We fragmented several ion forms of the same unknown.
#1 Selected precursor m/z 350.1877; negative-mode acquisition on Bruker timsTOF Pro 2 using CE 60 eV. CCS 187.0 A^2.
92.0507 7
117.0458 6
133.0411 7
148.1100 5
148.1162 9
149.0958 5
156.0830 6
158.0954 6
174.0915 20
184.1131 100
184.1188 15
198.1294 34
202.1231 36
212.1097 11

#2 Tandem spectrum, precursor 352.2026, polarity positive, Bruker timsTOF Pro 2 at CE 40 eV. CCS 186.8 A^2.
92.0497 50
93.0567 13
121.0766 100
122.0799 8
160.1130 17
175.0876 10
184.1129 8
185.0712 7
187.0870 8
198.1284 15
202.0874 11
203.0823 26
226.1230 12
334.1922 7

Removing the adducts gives 351.1950 from 350.1877 as [M-H]-, 351.1953 from 352.2026 as [M+H]+.
formula	C21H25N3O2
fragments	from the [M+H]+ precursor, 203.0823 C11H11N2O2+; 198.1284 C14H16N+; 160.1130 C11H14N+; 121.0766 C7H9N2+; 92.0497 C6H6N+
name	N-[2-methyl-6-(propan-2-yl)phenyl]-5-oxo-1-[(pyridin-2-yl)methyl]pyrrolidine-3-carboxamide
smiles	Cc1cccc(C(C)C)c1NC(=O)C1CC(=O)N(Cc2ccccn2)C1
